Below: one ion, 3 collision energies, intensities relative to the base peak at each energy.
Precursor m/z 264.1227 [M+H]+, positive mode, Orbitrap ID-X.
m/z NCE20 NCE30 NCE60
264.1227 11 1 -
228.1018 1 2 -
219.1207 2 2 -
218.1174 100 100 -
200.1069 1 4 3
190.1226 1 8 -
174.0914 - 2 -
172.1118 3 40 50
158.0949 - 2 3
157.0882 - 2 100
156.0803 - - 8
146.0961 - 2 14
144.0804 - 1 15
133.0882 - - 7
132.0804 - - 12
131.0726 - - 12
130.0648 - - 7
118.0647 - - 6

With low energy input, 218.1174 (C13H16NO2+) is the prominent product ion; with high energy input, 157.0882 (C11H11N+) is.
formula	C14H17NO4
smiles	CC(O)(CN1C(=O)C(C)(C)c2ccccc21)C(=O)O
